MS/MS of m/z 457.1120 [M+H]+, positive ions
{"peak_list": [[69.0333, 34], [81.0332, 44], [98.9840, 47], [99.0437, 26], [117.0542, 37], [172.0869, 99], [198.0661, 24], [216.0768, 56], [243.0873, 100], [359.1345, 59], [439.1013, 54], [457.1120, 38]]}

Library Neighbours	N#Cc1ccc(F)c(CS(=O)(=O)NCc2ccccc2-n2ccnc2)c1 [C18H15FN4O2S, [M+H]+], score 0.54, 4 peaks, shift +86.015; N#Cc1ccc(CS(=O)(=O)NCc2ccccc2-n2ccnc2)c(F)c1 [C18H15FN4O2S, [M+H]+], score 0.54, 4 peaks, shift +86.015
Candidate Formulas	C17H21N4O9P (+0.2 ppm), C17H19ClF2N8OS (-2.6 ppm), C21H13FN10S (+3.9 ppm); 191 CHNOPSFCl formulas within 5 ppm
Formula	C17H21N4O9P
Fragments	439.1013 C17H20N4O8P+, 359.1345 C17H19N4O5+, 243.0873 C12H11N4O2+
Neutral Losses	H2O (water) to 439.1013; H3O4P (phosphoric acid) to 359.1345
Class	Flavin nucleotides
Name	flavin mononucleotide
Smiles	Cc1cc2nc3c(=O)[nH]c(=O)nc-3n(CC(O)C(O)C(O)COP(=O)(O)O)c2cc1C
Main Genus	Homo
Instrument	Orbitrap ID-X
Collision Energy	stepped or merged NCE 20/30/60
